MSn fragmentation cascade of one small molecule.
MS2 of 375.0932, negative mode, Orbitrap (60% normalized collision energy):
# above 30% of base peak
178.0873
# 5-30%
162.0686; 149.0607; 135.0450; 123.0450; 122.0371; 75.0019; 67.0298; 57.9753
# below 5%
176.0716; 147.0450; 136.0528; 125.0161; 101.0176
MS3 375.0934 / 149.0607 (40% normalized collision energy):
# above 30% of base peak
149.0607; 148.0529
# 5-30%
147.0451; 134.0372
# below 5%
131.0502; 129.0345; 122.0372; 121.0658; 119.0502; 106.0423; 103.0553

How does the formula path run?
C19H20ClN2O2S-, minus C10H11ClN2S gives C9H9O2-
1. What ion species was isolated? [M-H]-
2. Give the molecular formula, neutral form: C19H21ClN2O2S
3. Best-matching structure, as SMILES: C(=S)(NCCc1ccc(Cl)cc1)N1CCCc2cc(O)c(O)cc2C1
4. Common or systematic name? TO0A0464
